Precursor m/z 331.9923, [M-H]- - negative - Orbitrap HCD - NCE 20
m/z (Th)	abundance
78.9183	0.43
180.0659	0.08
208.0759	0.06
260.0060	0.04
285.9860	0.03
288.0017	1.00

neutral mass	333.0001
formula	C15H12BrNO3
precursor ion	C15H11BrNO3-
diagnostic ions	78.9183 = bromide
smiles	Nc1c(CC(=O)O)cccc1C(=O)c1ccc(Br)cc1
name	Bromfenac
